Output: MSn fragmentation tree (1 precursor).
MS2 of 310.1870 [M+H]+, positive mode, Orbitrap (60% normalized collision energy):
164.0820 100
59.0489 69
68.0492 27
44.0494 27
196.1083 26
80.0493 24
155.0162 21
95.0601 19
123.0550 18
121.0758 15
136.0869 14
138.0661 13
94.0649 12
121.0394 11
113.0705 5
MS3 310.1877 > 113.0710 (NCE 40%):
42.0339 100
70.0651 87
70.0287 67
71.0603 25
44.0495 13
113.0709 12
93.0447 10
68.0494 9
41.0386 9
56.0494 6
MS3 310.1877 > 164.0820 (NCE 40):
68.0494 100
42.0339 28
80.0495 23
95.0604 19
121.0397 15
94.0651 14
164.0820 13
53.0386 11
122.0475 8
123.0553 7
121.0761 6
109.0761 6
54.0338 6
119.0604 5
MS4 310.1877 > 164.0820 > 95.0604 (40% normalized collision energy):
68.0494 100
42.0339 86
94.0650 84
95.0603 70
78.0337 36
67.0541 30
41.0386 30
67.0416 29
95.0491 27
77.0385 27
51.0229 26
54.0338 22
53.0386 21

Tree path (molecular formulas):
C14H24N5O3+ -(C9H15N3O2)-> C5H9N2O+
C14H24N5O3+ -(C6H14N2O2)-> C8H10N3O+ -(C3H3NO)-> C5H7N2+
Q: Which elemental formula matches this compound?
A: C14H23N5O3
Q: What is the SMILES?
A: C(COC)n1nc(C)c(NC(=O)N2CCNC(=O)C2C)c1C
Q: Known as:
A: N-[1-(2-methoxyethyl)-3,5-dimethyl-1H-pyrazol-4-yl]-2-methyl-3-oxopiperazine-1-carboxamide
